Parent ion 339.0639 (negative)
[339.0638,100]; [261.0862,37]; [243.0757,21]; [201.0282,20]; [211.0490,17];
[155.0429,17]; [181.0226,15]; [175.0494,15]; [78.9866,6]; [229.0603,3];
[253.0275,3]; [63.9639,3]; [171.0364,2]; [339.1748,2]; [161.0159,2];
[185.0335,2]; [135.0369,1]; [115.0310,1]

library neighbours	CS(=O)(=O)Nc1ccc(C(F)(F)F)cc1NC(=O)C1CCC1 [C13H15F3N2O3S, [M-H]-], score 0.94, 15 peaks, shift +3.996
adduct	[M-H]-
formula	C12H15F3N2O4S
fragments	261.0862 C11H12F3N2O2-; 243.0757 C11H10F3N2O-; 201.0282 C8H4F3N2O-
smiles	COC(C)C(=O)Nc1cc(C(F)(F)F)ccc1NS(C)(=O)=O
name	N-[2-methanesulfonamido-5-(trifluoromethyl)phenyl]-2-methoxypropanamide
instrument	Bruker timsTOF Pro 2
collision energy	20/40/60 eV combined
ccs	171.7
